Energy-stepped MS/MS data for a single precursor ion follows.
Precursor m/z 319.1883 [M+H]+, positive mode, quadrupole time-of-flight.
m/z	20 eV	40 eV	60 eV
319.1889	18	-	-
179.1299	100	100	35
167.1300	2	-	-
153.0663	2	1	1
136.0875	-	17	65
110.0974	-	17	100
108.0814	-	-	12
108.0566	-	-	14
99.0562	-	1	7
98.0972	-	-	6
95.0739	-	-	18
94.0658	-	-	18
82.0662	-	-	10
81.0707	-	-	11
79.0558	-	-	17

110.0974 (C7H12N+) becomes the base peak at high energy, while 179.1299 (C9H15N4+) holds that role at low energy.
State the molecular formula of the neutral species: C15H22N6O2
Which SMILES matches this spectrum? Cc1cc(NC(=O)CCN2CCCC(Cn3cncn3)C2)no1
